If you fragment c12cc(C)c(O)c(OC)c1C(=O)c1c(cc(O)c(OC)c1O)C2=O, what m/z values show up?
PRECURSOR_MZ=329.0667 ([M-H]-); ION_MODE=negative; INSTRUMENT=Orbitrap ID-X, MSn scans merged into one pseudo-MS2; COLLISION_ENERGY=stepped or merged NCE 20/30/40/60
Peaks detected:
187.0397=12;
215.0344=18;
243.0290=53;
271.0238=53;
285.0393=20;
299.0184=100;
314.0418=78;
329.0651=65
